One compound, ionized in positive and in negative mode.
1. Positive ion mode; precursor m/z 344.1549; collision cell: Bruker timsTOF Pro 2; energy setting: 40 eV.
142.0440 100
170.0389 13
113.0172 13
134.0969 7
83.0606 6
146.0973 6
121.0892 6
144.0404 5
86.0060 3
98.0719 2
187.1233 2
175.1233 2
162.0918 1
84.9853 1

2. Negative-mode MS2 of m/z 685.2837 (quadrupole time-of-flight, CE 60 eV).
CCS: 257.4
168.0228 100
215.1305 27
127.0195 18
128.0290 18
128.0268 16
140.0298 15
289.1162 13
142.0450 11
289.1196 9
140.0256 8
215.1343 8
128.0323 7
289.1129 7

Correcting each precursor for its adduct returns 343.1476 from 344.1549 as [M+H]+; 343.1455 from 685.2837 as [2M-H]-.
formula	C17H21N5OS
fragments	from the [M+H]+ precursor, 170.0389 C6H8N3OS+; 142.0440 C5H8N3S+; 134.0969 C9H12N+; 113.0172 C4H5N2S+; 83.0606 C4H7N2+
smiles	CCc1nnc(SCC(=O)N(CCC#N)c2ccc(C)c(C)c2)[nH]1
